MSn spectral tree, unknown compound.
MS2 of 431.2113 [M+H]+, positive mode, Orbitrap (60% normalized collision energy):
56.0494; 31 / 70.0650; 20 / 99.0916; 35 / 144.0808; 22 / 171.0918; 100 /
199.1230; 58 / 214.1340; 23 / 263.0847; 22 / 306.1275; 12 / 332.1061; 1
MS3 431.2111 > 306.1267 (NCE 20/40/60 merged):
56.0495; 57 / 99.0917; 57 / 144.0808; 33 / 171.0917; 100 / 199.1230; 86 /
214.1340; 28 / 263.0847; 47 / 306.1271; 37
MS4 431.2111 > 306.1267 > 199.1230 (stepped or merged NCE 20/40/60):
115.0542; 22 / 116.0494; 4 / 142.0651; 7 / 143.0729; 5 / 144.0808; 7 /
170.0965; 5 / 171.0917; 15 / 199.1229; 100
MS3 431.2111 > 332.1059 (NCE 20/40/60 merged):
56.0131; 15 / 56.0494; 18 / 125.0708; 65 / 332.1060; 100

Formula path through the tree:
C22H31N4O3S+ -(C7H11NO)-> C15H20N3O2S+ -(C2H5NO2S)-> C13H15N2+
C22H31N4O3S+ -(C6H13N)-> C16H18N3O3S+
Q: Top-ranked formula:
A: C22H30N4O3S
Q: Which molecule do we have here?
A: N-CYCLOHEXYL-4-(4-METHYL-1,1-DIOXIDO-5-PHENYL-3-ISOTHIAZOLYL)-1,4-DIAZEPANE-1-CARBOXAMIDE
Q: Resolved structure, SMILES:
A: C1CN(C2=NS(=O)(=O)C(c3ccccc3)=C2C)CCCN1C(=O)NC1CCCCC1
